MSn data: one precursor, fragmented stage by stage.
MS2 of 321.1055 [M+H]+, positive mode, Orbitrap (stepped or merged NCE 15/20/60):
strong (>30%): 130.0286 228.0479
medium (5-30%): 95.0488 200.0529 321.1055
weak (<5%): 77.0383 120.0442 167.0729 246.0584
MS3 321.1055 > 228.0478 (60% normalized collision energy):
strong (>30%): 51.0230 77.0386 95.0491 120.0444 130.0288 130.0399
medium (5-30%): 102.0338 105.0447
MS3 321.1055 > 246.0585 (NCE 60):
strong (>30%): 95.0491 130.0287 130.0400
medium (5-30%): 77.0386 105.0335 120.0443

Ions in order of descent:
C19H17N2OS+ -(C6H7N)-> C13H10NOS+
Question: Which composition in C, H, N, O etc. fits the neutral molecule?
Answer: C19H16N2OS
Question: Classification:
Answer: Organoheterocyclic compounds > Diazanaphthalenes > Benzodiazines
Question: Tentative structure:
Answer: Cc1ccc(C2Nc3ccccc3C(=O)N2c2ccccc2)s1
